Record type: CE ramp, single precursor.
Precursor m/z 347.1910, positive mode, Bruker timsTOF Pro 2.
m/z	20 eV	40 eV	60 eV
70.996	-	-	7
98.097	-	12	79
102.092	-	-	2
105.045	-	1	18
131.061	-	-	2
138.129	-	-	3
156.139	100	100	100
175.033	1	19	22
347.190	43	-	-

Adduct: [M+H]+
Fragments: 175.033 C9H7N2S+; 156.139 C9H18NO+; 98.097 C6H12N+
Formula: C18H26N4OS
Smiles: CC(O)CN1CCC(CNCc2csc(-c3ccccn3)n2)CC1
